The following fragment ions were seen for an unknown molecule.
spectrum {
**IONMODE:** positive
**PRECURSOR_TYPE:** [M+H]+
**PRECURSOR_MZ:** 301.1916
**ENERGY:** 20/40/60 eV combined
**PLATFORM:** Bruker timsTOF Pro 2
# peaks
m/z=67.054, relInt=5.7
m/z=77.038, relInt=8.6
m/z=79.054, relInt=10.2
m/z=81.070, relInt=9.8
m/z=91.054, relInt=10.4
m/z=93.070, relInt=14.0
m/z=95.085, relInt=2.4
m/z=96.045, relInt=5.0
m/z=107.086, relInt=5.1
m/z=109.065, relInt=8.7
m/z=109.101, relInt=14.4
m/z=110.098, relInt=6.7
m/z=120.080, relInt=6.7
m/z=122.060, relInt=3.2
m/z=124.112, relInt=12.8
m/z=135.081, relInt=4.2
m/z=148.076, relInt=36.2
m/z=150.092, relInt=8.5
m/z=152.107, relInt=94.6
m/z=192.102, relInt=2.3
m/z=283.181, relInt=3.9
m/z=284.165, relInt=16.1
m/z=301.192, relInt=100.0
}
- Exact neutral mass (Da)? 300.1838
- Determine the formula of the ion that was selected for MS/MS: C18H25N2O2+
- Note: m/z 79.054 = C6H7+
- What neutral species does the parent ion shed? H3N (ammonia) to 284.165
- What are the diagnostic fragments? 91.054 = benzyl/tropylium, 77.038 = phenyl
- Give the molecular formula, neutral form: C18H24N2O2
- What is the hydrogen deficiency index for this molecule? 8
- Molecular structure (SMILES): O=C(CC1CC2CCC(C1)N2)Nc1ccc2c(c1)CCCO2
- Proper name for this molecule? 2-{8-azabicyclo[3.2.1]octan-3-yl}-N-(3,4-dihydro-2H-1-benzopyran-6-yl)acetamide
